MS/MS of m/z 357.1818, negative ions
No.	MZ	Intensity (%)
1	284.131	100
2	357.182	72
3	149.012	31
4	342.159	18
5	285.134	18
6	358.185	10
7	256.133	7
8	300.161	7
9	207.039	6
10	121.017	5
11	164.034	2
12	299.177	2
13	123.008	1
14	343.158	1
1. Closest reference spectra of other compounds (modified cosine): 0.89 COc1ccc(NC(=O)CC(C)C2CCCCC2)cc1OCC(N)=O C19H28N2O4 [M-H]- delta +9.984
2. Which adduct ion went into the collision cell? [M-H]-
3. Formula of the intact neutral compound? C20H26N2O4
4. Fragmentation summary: 342.159 C19H22N2O4-, 284.131 C17H18NO3-, 256.133 C16H18NO2-
5. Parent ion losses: CH3 (a methyl radical) to 342.159
6. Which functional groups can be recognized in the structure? amide, methoxy, benzene ring
7. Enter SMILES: C(=O)(Nc1ccc(OC)c(OCC(N)=O)c1)C12CC3CC(CC(C3)C1)C2
8. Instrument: Bruker timsTOF Pro 2
9. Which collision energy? stepped 20/40/60 eV
10. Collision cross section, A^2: 194.5
